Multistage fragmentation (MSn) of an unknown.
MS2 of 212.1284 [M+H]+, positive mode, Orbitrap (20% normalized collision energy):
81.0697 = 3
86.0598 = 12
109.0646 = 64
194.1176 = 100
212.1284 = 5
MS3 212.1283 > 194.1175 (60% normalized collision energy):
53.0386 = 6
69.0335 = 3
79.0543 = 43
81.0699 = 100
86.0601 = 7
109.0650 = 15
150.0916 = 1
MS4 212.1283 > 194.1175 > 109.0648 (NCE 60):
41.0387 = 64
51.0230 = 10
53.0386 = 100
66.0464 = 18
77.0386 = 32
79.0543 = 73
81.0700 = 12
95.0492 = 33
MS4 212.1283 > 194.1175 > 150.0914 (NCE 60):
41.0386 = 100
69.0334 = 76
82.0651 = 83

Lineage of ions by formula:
C11H18NO3+ -(H2O)-> C11H16NO2+ -(C4H7NO)-> C7H9O+
C11H18NO3+ -(H2O)-> C11H16NO2+ -(C2H4O)-> C9H12NO+
Chemical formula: C11H17NO3. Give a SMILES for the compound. C1CCC(C(=O)O)C(N2CCCC2=O)C1.
